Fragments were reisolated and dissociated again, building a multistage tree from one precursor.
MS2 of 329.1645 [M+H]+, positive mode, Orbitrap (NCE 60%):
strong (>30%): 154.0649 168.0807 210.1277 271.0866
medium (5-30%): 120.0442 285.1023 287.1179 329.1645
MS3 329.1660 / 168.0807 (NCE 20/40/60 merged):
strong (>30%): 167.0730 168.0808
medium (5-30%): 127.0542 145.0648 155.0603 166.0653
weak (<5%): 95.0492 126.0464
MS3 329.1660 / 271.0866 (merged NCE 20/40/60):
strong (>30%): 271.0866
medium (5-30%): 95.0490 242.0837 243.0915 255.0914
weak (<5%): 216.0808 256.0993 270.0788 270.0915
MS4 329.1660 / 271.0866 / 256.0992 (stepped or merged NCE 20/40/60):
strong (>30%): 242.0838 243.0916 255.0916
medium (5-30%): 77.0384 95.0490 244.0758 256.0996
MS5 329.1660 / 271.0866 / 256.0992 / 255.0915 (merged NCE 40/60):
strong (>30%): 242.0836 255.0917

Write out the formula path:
C22H21N2O+, minus C4H10 gives C18H11N2O+
What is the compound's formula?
C22H20N2O
Compound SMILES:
CC(C)Cc1nc2ccccc2c(=O)n1-c1cccc2ccccc12
